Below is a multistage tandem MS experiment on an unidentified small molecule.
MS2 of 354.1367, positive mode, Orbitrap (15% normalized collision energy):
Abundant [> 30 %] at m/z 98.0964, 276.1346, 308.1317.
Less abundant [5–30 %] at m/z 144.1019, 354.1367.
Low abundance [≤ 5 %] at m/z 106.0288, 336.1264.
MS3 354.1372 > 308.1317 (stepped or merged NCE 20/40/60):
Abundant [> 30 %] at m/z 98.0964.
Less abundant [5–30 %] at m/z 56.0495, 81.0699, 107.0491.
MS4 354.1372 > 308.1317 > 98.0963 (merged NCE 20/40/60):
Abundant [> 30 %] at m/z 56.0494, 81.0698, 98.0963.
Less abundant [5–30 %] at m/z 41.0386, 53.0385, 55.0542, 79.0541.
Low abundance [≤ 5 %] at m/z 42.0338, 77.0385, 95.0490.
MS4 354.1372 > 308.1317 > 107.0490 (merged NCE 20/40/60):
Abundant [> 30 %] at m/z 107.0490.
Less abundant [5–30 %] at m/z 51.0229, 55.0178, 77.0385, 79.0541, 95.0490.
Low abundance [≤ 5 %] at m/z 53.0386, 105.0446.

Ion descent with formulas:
C17H24NO5S+ -(CH2O2)-> C16H22NO3S+ -(C10H10O3S)-> C6H12N+
C17H24NO5S+ -(CH2O2)-> C16H22NO3S+ -(C9H15NO2S)-> C7H7O+
So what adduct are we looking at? [M+H]+. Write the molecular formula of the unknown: C17H23NO5S. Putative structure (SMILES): CCS(=O)(=O)c1ccc(CC(=O)NC2(C(=O)O)CCCCC2)cc1.
